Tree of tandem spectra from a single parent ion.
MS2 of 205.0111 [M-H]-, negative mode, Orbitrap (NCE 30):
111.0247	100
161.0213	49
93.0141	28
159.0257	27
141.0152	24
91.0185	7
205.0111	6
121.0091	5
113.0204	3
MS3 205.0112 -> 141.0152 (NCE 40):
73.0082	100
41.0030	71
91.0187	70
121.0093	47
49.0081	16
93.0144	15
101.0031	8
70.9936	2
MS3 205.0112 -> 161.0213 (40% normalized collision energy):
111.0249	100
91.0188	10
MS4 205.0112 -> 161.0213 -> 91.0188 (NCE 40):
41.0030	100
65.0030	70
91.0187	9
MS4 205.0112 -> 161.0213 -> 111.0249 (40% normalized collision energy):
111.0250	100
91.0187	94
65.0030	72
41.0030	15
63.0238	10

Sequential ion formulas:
C8H4F3O3- -(CHFO2)-> C7H3F2O-
C8H4F3O3- -(CO2)-> C7H4F3O- -(CHF3)-> C6H3O-
C8H4F3O3- -(CO2)-> C7H4F3O- -(CF2)-> C6H4FO-
formula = C8H5F3O3
smiles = O=C(O)c1ccc(OC(F)F)c(F)c1
name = 4-(difluoromethoxy)-3-fluorobenzoic acid
